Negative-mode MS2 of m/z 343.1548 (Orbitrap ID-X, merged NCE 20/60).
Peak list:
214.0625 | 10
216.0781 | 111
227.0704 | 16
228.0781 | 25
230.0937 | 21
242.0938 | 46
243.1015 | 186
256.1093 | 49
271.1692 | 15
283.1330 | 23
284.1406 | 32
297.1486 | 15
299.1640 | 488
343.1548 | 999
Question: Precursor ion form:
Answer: [M-H]-
Question: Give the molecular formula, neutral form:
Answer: C20H24O5
Question: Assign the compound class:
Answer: Lipids and lipid-like molecules > Prenol lipids > Terpene lactones
Question: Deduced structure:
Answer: C(C)(C)c1cc2c(c(O)c1O)C13CCCC(C)(C)C1C(OC3=O)C2=O
Question: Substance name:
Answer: Galdosol
